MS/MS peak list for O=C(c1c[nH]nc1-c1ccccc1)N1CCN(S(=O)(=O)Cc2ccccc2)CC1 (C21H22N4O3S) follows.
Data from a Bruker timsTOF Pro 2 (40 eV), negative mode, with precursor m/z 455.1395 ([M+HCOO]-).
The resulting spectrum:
(409.1334, 1.00)
(254.1173, 0.33)
(253.1092, 0.53)
(226.1091, 0.35)
(211.0751, 0.07)
(170.0608, 0.07)
(170.0482, 0.08)
(142.0536, 0.04)
Collision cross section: 281.4
